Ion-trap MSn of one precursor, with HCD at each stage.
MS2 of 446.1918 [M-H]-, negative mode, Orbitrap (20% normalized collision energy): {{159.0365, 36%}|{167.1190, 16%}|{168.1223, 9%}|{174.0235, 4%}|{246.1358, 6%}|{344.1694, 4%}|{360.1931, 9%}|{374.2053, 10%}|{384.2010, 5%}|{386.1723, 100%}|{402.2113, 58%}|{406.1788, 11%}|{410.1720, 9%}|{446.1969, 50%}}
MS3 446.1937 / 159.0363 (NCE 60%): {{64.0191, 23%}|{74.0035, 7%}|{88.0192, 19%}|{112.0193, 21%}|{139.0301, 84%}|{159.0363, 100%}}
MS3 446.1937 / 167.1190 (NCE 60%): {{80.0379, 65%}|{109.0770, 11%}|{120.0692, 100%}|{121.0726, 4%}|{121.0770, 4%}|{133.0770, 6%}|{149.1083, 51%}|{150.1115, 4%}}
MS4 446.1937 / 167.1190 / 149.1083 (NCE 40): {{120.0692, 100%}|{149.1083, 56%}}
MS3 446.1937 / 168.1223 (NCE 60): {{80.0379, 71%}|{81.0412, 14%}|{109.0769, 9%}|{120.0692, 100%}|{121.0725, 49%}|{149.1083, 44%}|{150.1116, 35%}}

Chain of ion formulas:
C21H23F3N7O-, minus C12H19F2N5O gives C9H4FN2-
So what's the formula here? C21H24F3N7O
Give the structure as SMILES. CNc1nc(C)nc(NC2CCCC(C(=O)NCc3ccc(C#N)cc3C(F)(F)F)C2)n1
